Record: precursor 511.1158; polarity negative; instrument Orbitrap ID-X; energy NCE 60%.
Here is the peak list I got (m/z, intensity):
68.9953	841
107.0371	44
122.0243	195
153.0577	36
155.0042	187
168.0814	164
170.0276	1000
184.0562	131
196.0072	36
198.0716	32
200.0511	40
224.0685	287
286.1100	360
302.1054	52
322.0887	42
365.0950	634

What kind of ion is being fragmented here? [M+HCOO]-. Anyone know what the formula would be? C22H21F3N2O4S. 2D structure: Cc1c(C(=O)Nc2ccc(S(C)(=O)=O)cc2)cn(CCO)c1-c1ccccc1C(F)(F)F. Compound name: Esaxerenone.
